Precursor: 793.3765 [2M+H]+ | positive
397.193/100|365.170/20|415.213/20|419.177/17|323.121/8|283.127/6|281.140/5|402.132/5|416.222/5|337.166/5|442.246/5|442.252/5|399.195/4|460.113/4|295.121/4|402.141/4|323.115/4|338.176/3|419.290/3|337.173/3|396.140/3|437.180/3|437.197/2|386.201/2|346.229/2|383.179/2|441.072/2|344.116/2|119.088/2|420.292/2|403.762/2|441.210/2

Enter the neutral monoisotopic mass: 396.1849. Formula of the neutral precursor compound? C23H25FN2O3. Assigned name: N-[1-(cyclopropylmethyl)-2-oxo-1,2,3,4-tetrahydroquinolin-6-yl]-2-(2-fluorophenyl)-2-methoxypropanamide. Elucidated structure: COC(C)(C(=O)Nc1ccc2c(c1)CCC(=O)N2CC1CC1)c1ccccc1F. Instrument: Bruker timsTOF Pro 2. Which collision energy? stepped 20/40/60 eV. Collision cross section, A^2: 277.0.
